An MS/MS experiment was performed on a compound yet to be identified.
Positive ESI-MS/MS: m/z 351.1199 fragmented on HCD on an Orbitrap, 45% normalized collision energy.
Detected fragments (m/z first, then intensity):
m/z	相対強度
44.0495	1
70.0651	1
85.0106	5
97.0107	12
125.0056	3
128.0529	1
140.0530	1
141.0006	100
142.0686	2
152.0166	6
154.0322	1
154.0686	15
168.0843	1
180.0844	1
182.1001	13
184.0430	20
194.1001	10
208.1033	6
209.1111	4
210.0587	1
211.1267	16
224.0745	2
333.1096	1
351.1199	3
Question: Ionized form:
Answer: [M+H]+
Question: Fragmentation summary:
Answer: 211.1267 C11H19N2S+; 184.0430 C8H10NO2S+; 141.0006 C6H5O2S+
Question: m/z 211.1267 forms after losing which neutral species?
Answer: C6H4O2S
Question: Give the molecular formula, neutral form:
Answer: C17H22N2O2S2
Question: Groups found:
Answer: carboxylic acid, tertiary amine, piperidine, thiophene, thiazole
Question: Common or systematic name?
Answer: 3-({3-[4-(propan-2-yl)-1,3-thiazol-2-yl]piperidin-1-yl}methyl)thiophene-2-carboxylic acid
Question: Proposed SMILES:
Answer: CC(C)c1csc(C2CCCN(Cc3ccsc3C(=O)O)C2)n1
